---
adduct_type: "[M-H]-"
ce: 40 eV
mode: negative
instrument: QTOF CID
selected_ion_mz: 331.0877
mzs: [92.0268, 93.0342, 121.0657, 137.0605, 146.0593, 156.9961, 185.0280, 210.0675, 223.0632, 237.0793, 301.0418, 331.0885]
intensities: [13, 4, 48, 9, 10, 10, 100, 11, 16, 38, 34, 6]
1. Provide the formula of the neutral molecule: C15H16N4O3S
2. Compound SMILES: CCOc1cccc(S(=O)(=O)Nc2[nH]nc(C3CC3)c2C#N)c1
